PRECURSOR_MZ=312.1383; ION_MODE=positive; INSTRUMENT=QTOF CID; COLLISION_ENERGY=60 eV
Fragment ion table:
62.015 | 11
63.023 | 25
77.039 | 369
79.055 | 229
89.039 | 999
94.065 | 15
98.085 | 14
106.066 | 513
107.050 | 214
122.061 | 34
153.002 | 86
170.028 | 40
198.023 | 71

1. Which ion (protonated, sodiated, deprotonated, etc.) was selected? [M+H]+
2. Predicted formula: C14H21N3O3S
3. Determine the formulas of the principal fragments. 198.023 C8H8NO3S+, 170.028 C7H8NO2S+, 153.002 C7H5O2S+, 122.061 C7H8NO+, 106.066 C7H8N+, 89.039 C7H5+, 79.055 C6H7+, 77.039 C6H5+
4. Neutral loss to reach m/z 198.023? C6H14N2
5. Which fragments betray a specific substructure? 77.039 = phenyl
6. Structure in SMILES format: Cc1ccc(S(N)(=O)=O)cc1C(=O)N1CCN(C)CC1C
